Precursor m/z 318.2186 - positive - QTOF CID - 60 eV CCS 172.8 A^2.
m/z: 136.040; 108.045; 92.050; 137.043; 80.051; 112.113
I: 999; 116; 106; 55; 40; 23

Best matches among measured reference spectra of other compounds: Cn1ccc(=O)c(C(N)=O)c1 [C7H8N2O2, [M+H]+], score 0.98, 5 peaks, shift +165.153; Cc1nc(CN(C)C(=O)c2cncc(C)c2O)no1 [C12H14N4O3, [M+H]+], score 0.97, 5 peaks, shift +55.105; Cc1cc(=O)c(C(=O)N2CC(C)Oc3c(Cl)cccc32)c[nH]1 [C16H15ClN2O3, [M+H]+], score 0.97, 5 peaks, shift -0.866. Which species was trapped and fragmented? [M+H]+. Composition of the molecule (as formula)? C18H27N3O2. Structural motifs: amide, tertiary amine, pyridine, piperidine, pyrrolidine. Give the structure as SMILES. CCC1(N2CCCC2)CCN(C(=O)c2cncc(C)c2O)CC1. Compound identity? 3-[4-ethyl-4-(pyrrolidin-1-yl)piperidine-1-carbonyl]-5-methylpyridin-4-ol.
